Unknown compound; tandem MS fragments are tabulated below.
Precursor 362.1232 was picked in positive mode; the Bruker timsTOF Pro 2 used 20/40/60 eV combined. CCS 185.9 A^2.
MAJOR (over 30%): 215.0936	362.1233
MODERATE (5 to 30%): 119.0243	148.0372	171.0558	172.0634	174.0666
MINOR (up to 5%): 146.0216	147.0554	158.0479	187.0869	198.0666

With [M+H]+ as the ion type, we get M = 362.1232 - 1.0073 = 361.1159.
Mass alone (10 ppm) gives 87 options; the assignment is C17H14F3N5O, error +2.4 ppm, RDBE 12.
Interpretation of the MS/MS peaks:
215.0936 C11H11N4O+, loss of C6H4F3N
148.0372 C6H5F3N+, loss of C11H10N4O
146.0216 C6H3F3N+, loss of C11H12N4O
119.0243 C6H3N2O+, loss of C11H12F3N3
Here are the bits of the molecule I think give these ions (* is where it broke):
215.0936 *C(=O)Nc1ccc(-n2nc(C)cc2C)nc1
148.0372 *c1ccc(C(F)(F)F)cn1
146.0216 *c1ccc(C(F)(F)F)cn1
What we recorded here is N-[6-(3,5-dimethyl-1H-pyrazol-1-yl)pyridin-3-yl]-5-(trifluoromethyl)pyridine-2-carboxamide, with formula C17H14F3N5O and SMILES Cc1cc(C)n(-c2ccc(NC(=O)c3ccc(C(F)(F)F)cn3)cn2)n1.
